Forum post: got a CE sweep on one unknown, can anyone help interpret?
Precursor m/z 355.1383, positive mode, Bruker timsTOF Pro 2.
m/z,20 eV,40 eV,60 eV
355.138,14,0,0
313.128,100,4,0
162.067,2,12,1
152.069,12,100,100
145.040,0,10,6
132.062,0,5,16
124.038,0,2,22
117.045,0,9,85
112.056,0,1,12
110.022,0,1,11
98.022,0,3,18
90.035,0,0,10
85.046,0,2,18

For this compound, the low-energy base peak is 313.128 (C14H16F3N4O+) and the high-energy base peak is 152.069 (C6H9F3N+).
Q: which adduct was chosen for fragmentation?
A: [M+H]+
Q: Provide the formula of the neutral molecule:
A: C16H17F3N4O2
Q: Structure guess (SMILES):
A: CC(=O)N1CC(NC(=O)c2ccc(C#N)c(C)n2)CCC1C(F)(F)F
